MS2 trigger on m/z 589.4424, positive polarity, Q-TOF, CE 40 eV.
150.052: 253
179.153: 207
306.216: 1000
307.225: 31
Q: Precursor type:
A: [2M+Na]+
Q: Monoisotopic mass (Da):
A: 283.2260
Q: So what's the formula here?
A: C15H29N3O2
Q: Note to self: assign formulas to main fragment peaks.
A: 306.216 C15H29N3NaO2+, 179.153 C11H19N2+, 150.052 C6H9NNaO2+
Q: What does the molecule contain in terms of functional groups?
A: tertiary amine, urea, piperidine
Q: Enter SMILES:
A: CCN(CC)C1CCN(C(=O)NCC2CCCO2)CC1
